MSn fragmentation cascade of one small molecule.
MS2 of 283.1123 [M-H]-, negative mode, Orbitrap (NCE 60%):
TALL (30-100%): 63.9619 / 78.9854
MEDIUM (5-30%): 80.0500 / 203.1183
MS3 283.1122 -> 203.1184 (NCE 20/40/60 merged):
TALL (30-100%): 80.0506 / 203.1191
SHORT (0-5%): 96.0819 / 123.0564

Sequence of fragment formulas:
C13H19N2O3S- -(CH4O2S)-> C12H15N2O-
formula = C13H20N2O3S
smiles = Cc1[nH]ccc1C(=O)N1CCCC(S(C)(=O)=O)CC1
